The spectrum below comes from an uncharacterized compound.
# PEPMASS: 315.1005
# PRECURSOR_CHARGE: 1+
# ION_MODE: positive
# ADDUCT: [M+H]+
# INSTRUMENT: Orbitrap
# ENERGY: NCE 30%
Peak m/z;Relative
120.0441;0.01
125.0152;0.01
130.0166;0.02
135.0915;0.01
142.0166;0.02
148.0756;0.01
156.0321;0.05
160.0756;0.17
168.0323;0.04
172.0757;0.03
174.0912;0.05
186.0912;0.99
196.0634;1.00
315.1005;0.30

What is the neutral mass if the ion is [M+H]+? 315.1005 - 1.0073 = 314.0932 Da.
Searched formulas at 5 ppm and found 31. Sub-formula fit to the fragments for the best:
C15H15N4O2P -0.1 ppm, 100%
C16H15ClN4O -0.7 ppm, 100%
C13H18N2O5S -1.3 ppm, 100%
C14H11FN6O2 +1.5 ppm, 100%
Tie-break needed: C16H15ClN4O = C15H15N4O2P on fragment coverage. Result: C16H15ClN4O (-0.7 ppm, RDBE 11).
Formulas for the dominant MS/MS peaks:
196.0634 C9H11ClN3+, loss of C7H5NO
186.0912 C12H12NO+, loss of C4H4ClN3
174.0912 C11H12NO+, loss of C5H4ClN3
172.0757 C11H10NO+, loss of C5H6ClN3
168.0323 C7H7ClN3+, loss of C9H9NO
160.0756 C10H10NO+, loss of C6H6ClN3
156.0321 C6H7ClN3+, loss of C10H9NO
Here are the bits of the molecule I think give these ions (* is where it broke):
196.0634 *C1CCCN(c2ncc(Cl)cn2)C1
186.0912 *CCCC(C*)c1nc2ccccc2o1
Note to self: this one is Clc1cnc(N2CCCC(c3nc4ccccc4o3)C2)nc1, C16H15ClN4O.
